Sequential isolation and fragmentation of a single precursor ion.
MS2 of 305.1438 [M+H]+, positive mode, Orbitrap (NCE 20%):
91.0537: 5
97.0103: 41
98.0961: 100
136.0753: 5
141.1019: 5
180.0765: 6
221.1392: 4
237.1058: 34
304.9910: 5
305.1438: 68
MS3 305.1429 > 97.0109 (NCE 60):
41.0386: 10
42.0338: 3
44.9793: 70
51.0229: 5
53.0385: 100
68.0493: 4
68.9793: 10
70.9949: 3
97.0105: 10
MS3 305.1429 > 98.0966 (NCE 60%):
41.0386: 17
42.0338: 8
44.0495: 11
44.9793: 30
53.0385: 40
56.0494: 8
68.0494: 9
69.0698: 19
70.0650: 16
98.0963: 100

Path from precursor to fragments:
C15H21N4OS+ -(C10H16N4O)-> C5H5S+
C15H21N4OS+ -(C9H9N3OS)-> C6H12N+
Formula	C15H20N4OS
Smiles	n1ccn(CC2CCN(C(=O)NCc3cccs3)CC2)c1
